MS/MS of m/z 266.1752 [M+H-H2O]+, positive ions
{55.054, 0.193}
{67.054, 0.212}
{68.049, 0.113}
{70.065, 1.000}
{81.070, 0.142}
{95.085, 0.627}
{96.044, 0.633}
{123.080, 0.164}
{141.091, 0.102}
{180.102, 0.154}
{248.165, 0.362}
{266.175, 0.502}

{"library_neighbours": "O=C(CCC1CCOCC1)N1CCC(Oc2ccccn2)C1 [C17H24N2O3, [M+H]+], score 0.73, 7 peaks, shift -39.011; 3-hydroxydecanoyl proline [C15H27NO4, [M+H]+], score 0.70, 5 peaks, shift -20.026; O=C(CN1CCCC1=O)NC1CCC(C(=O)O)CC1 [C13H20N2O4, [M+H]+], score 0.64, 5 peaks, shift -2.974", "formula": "C15H25NO4", "fragments": "96.044 C5H6NO+; 95.085 C7H11+; 70.065 C4H8N+", "smiles": "CC(C(=O)CCCCC(O)C(C)O)C(=O)N1C=CCC1", "instrument": "Orbitrap ID-X, MSn scans merged into one pseudo-MS2", "collision_energy": "stepped or merged NCE 20/30/40/60"}
